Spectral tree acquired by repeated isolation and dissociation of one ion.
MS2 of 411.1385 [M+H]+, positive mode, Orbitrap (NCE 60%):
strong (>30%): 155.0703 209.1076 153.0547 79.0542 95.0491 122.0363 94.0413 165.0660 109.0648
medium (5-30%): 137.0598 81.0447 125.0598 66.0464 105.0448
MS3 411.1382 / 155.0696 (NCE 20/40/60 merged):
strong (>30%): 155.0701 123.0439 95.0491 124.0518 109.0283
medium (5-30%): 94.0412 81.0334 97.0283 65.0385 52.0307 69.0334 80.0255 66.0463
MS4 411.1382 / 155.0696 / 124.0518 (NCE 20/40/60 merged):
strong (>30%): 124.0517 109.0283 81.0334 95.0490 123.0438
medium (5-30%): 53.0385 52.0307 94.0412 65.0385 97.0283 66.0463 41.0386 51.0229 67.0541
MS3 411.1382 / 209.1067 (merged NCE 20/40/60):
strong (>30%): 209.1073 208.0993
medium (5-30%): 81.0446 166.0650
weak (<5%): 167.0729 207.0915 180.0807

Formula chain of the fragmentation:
C22H23N2O4S+, minus C8H10O4S gives C14H13N2+
1. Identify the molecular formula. C22H22N2O4S
2. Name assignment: 1-[(3,4-dimethoxyphenyl)sulfonyl]-2-(naphthylmethyl)-2-imidazoline
3. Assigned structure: COc1ccc(S(=O)(=O)N2CCN=C2Cc2cccc3ccccc23)cc1OC
